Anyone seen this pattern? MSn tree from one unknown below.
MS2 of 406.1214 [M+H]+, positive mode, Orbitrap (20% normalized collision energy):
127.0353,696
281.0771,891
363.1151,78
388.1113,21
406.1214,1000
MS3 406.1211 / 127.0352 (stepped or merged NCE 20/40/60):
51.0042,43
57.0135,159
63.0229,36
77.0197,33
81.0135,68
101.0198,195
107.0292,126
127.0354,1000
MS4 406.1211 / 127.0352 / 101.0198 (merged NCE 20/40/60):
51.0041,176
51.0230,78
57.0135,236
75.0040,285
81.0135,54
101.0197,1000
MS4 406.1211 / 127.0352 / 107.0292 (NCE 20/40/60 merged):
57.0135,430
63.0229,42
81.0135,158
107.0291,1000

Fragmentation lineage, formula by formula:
C19H18F2N3O5+, minus C12H13N3O5 gives C7H5F2+, minus C2H2 gives C5H3F2+
C19H18F2N3O5+, minus C12H13N3O5 gives C7H5F2+, minus FH gives C7H4F+
1. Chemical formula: C19H17F2N3O5
2. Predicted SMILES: c1(F)cc(F)ccc1CNC(=O)c1cn2c(c(O)c1=O)C(=O)N1C(C)COC1C2
3. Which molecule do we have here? Cabotegravir
